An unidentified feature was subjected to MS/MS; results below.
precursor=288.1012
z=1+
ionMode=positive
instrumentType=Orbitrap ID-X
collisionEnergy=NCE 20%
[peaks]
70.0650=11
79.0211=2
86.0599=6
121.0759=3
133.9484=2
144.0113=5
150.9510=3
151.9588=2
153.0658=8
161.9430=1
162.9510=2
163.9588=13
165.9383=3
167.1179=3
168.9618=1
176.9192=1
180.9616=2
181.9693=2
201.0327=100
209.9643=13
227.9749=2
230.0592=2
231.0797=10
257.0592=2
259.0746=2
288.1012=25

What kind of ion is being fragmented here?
[M+H]+
Give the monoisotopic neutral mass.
287.0940
Identify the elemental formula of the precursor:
C11H18N3O4S+
Which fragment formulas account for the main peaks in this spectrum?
231.0797 C9H15N2O3S+; 201.0327 C7H9N2O3S+; 144.0113 C5H6NO2S+; 86.0599 C4H8NO+; 70.0650 C4H8N+
The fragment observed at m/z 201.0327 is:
C7H9N2O3S+
Mass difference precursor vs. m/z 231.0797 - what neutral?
C2H3NO
Predicted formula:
C11H17N3O4S
RDBE:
5
Which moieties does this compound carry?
amide, alcohol, sulfonamide
Identify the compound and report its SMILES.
CNC(=O)c1cc(S(=O)(=O)N2CC(CO)C2)cn1C
